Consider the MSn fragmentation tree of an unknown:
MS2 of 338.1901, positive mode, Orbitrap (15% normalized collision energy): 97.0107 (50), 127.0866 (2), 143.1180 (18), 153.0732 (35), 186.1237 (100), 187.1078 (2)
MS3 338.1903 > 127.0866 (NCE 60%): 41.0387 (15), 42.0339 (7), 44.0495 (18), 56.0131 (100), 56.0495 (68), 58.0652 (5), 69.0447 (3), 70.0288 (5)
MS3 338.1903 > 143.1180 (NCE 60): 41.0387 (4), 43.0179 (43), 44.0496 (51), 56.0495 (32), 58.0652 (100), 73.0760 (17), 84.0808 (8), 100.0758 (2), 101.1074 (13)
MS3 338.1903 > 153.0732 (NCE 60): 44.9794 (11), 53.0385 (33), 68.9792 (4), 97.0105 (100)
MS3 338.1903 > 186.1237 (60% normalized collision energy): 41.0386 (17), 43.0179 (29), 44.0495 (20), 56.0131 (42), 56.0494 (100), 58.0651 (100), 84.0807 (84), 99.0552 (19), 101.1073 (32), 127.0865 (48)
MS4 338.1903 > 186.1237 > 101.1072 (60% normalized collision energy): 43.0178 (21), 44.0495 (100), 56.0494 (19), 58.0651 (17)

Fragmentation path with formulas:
C17H28N3O2S+ -(C11H17NOS)-> C6H11N2O+
C17H28N3O2S+ -(C10H13NOS)-> C7H15N2O+
C17H28N3O2S+ -(C8H15N3O2)-> C9H13S+
C17H28N3O2S+ -(C9H12S)-> C8H16N3O2+ -(C3H3NO2)-> C5H13N2+
Q: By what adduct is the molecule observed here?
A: [M+H]+
Q: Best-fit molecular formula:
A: C17H27N3O2S
Q: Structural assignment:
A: CC(=O)N1CCCN(C(=O)NC(CC(C)C)c2cccs2)CC1
